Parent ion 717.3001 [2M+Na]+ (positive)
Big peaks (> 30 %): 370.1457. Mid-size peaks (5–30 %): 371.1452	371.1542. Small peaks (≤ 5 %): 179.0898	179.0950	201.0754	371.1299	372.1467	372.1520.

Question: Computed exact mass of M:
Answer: 347.1558
Question: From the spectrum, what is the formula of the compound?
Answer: C17H19F2N5O
Question: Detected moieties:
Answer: urea; benzene ring; aryl fluoride
Question: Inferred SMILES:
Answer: O=C(NCCc1nnc2n1CCC2)N1CCc2c(F)cc(F)cc2C1
Question: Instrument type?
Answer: Bruker timsTOF Pro 2
Question: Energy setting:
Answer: 40 eV
Question: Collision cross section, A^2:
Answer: 248.3
